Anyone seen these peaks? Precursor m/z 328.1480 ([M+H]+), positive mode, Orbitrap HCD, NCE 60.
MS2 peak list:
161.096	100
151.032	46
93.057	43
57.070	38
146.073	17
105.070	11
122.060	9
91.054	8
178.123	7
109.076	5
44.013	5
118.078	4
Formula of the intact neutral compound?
C18H21N3OS
Candidate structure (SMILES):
CC(C)(C)c1ccc(C(=O)NC(=S)Nc2ccc(N)cc2)cc1
What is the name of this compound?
Tenovin-3
